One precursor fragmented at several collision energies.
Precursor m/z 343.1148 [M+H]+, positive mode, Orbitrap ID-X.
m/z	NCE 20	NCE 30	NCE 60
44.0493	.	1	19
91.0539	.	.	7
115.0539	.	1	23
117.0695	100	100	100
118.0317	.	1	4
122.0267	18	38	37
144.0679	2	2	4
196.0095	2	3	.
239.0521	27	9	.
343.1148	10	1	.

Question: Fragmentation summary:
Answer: 239.0521 C7H15N2O3S2+, 122.0267 C3H8NO2S+, 117.0695 C9H9+, 115.0539 C9H7+, 44.0493 C2H6N+
Question: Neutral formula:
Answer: C15H22N2O3S2
Question: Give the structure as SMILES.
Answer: CN(CC(=O)N1CCSC(c2ccccc2)CC1)S(C)(=O)=O
